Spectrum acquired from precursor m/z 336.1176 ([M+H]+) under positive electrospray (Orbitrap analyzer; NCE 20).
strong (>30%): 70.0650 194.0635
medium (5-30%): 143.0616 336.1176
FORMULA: C16H18FN3O2S
PRECURSOR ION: C16H19FN3O2S+
DIAGNOSTIC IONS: 70.0650 = pyrrolinium (proline/pyrrolidine immonium)
RDBE: 9
SMILES: C(C)c1ncnc(OC2CCN(C(=O)Cc3ccsc3)C2)c1F
